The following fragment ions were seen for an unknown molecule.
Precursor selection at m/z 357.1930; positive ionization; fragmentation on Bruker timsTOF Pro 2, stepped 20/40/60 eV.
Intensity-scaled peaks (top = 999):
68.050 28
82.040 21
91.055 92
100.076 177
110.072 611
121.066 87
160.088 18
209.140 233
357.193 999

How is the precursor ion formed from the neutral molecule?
[M+H]+
Formula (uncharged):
C19H24N4O3
Structure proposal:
COc1ccccc1CC(=O)N1CC(OC)CC1c1nnc2n1CCC2
